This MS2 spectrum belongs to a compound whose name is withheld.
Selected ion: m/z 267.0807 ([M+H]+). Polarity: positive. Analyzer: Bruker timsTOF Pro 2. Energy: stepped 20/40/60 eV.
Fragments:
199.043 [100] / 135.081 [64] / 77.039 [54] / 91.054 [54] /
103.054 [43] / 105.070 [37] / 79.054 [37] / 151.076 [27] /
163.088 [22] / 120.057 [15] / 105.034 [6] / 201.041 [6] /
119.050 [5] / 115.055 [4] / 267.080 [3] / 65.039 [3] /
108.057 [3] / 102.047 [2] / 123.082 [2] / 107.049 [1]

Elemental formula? C12H14N2O3S. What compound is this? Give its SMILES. CCc1cc(S(=O)(=O)n2ccnc2)ccc1OC.
